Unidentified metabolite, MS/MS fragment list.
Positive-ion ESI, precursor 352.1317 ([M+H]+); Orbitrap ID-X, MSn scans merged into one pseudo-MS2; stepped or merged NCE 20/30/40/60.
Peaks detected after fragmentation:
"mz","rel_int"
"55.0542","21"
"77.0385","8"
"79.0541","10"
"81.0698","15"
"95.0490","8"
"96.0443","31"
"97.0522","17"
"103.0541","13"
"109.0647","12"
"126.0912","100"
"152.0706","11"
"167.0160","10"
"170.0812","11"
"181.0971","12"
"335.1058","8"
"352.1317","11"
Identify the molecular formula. C16H21N3O4S
Inferred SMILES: CCC1=C(C)CN(C(=O)NCCc2ccc(S(N)(=O)=O)cc2)C1=O
